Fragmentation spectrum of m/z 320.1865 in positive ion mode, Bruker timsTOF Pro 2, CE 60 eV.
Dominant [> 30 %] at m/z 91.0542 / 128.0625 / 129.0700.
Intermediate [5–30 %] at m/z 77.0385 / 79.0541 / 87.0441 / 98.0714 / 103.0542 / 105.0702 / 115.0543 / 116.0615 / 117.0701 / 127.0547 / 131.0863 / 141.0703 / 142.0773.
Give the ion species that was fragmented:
[M+H]+
What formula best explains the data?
C18H25NO4
List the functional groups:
amide, benzene ring
Please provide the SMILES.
O=C(CC1OCCCO1)NCC1(c2ccccc2)CCOCC1
